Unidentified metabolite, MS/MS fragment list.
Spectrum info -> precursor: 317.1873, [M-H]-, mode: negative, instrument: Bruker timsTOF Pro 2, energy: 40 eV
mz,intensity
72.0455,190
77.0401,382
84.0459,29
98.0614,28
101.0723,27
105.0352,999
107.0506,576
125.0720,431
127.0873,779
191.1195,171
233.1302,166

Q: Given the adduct [M-H]-, what is the neutral mass? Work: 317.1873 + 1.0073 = 318.1946 Da.
formula_candidates=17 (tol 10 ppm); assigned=C18H26N2O3; error=+0.7 ppm; rdbe=7
Fragment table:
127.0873 C6H11N2O-, loss of C12H14O2
125.0720 C6H9N2O-, loss of C12H16O2
107.0506 C7H7O-, loss of C11H18N2O2
105.0352 C7H5O-, loss of C11H20N2O2
77.0401 C6H5-, loss of C12H20N2O3
The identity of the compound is CC(O)(CC(=O)N1CCN(Cc2ccc(O)cc2)CC1)C1CC1, formula C18H26N2O3.
